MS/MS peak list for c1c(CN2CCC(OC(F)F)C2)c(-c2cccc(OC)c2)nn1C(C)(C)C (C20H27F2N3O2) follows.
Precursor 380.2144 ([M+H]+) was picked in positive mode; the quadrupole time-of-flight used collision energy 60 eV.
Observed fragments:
abundant [> 30 %]	187.087 [C11H11N2O+]; 160.077; 172.064; 145.055
less abundant [5–30 %]	144.068 [C9H8N2+]; 170.061; 130.066 [C6H9FNO+]; 117.058 [C5H8FNO+]; 156.069; 171.057; 155.061; 143.061 [C9H7N2+]; 157.076 [C10H9N2+]; 133.066; 103.055 [C5H8FO+]; 147.068; 158.065
low abundance [≤ 5 %]	140.050; 115.055; 77.039 [C6H5+]
Ion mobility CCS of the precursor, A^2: 190.3
